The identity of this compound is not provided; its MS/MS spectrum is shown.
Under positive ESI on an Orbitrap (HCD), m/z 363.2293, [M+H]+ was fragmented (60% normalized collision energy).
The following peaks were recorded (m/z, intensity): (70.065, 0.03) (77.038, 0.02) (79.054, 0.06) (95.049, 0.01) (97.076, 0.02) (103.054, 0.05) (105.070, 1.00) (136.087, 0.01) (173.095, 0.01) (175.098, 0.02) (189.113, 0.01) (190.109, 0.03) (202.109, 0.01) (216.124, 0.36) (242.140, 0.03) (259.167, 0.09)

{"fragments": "259.167 C13H19N6+, 216.124 C11H14N5+, 105.070 C8H9+", "formula": "C21H26N6", "smiles": "Cc1cc(C)n(-c2cc(N3CCN(C(C)c4ccccc4)CC3)ncn2)n1"}
